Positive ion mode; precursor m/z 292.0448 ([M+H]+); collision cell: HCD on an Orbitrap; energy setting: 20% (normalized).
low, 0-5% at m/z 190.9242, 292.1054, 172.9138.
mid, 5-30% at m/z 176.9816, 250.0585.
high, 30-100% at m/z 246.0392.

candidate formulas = C11H11F2NO4S (-0.6 ppm), C12H4F3N5O (+2.5 ppm), C7H18NO5PS2 (+3.9 ppm), C11H15Cl2N3S (+4.0 ppm); 25 CHNOPSFCl formulas within 5 ppm
formula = C11H11F2NO4S
fragments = 246.0392 C10H10F2NO2S+, 176.9816 C6H3F2O2S+
neutral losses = CH2O2 (formic acid (or H2O + CO)) to 246.0392
smiles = O=C(O)C1CCCN1S(=O)(=O)c1c(F)cccc1F
